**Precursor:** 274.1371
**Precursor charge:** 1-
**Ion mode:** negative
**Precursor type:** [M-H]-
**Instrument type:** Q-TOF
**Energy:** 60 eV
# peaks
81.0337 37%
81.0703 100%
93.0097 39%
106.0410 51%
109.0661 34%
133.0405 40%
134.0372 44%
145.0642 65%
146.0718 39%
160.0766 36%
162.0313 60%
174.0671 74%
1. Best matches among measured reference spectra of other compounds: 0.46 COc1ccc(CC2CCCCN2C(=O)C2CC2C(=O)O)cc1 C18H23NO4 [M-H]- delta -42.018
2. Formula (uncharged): C12H19F2N3O2
3. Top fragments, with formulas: 174.0671 C9H8N3O-, 146.0718 C8H8N3-, 106.0410 C5H4N3-, 81.0703 C6H9-, 81.0337 C5H5O-
4. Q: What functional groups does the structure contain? amide; methoxy; pyrazole
5. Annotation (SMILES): CCC(C)C(OC)C(=O)Nc1c(C(F)F)n[nH]c1C
